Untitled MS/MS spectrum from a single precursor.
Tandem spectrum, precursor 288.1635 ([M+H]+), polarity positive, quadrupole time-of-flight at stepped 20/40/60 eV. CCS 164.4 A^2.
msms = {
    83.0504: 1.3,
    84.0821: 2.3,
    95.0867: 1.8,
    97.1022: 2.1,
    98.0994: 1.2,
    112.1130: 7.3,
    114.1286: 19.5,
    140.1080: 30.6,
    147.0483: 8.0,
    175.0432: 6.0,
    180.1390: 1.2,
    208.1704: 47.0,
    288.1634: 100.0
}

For [M+H]+ the neutral molecule weighs 288.1635 - 1.0073 = 287.1562.
Q: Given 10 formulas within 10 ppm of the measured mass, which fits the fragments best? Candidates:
C12H19F2N5O +1.6 ppm, 92%
C9H20F3N5O2 -2.4 ppm, 60%
C14H25NO3S +2.5 ppm, 96%
C12H22FN5S -6.2 ppm, 62%
C7H22FN7O2S +7.8 ppm, 66%
The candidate C14H25NO3S wins on explained fragment intensity; error +2.5 ppm, RDBE 3.
Product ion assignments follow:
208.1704 C13H22NO+, loss of CH4O2S
175.0432 C7H11O3S+, loss of C7H15N
147.0483 C6H11O2S+, loss of C8H15NO
140.1080 C8H14NO+, loss of C6H12O2S
114.1286 C7H16N+, loss of C7H10O3S
112.1130 C7H14N+, loss of C7H12O3S
Bond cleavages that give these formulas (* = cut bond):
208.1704 *CC1(CC(=O)N2CCCCCCC2)CC1
175.0432 *C(=O)CC1(CS(C)(=O)=O)CC1
147.0483 *CC1(CS(C)(=O)=O)CC1
140.1080 *C(=O)N1CCCCCCC1
Record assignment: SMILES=CS(=O)(=O)CC1(CC(=O)N2CCCCCCC2)CC1; formula=C14H25NO3S
